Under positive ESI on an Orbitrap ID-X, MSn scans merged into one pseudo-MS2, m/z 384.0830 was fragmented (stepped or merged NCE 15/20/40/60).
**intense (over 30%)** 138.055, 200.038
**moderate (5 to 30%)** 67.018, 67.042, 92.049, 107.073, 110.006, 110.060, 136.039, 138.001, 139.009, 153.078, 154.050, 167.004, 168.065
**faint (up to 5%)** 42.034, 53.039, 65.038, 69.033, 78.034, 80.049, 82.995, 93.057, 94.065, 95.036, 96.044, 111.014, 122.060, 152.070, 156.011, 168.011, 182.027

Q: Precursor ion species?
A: [M+H]+
Q: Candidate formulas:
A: C11H18F4NO7P (+0.1 ppm), C11H19ClN5O6P (-1.1 ppm), C19H17N3O2S2 (-1.3 ppm), C16H15F2N3O4S (+1.5 ppm), C11H25Cl2FN3O2PS (-2.3 ppm); 79 CHNOPSFCl formulas within 5 ppm
Q: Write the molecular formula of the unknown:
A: C16H15F2N3O4S
Q: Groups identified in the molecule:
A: methoxy; benzene ring; pyridine; imidazole
Q: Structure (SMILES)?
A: COc1ccnc(C[S+]([O-])c2nc3ccc(OC(F)F)cc3[nH]2)c1OC
Q: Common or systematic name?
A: pantoprazole
